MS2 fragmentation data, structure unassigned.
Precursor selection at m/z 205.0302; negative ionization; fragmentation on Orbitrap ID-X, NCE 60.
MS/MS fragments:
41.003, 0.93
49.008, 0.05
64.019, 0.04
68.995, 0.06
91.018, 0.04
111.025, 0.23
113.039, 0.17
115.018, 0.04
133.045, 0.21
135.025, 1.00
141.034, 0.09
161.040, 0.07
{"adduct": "[M-H]-", "neutral_mass": "206.0379", "formula": "C11H7FO3", "smiles": "O=C(O)c1cc(F)ccc1-c1ccoc1"}
